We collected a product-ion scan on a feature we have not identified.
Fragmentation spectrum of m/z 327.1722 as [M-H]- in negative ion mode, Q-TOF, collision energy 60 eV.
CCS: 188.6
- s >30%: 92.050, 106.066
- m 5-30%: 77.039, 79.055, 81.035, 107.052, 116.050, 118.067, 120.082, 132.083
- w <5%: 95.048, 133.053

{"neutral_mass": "328.1787", "precursor_ion": "C19H23N2O3-", "fragments": "118.067 C8H8N-, 106.066 C7H8N-, 92.050 C6H6N-", "formula": "C19H24N2O3", "rdbe": "9", "groups": "carboxylic acid, tertiary amine, aniline nitrogen, benzene ring, piperazine, furan", "smiles": "Cc1cc(C(C)N2CCN(c3ccccc3)C(C)C2)oc1C(=O)O"}
